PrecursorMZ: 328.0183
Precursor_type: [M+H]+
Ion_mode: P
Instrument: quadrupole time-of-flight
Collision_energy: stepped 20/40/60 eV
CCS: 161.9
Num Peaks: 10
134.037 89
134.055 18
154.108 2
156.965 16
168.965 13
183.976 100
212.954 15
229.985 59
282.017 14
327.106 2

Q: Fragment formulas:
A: 212.954 C8H6BrO2+; 183.976 C7H7BrN+; 168.965 C7H6Br+; 156.965 C6H6Br+; 134.037 C8H6O2+
Q: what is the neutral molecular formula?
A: C13H14BrNO4
Q: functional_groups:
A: carboxylic acid, amide, benzene ring, aryl bromide
Q: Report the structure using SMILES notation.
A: O=C(NC(C(=O)O)c1ccccc1Br)C1CCOC1
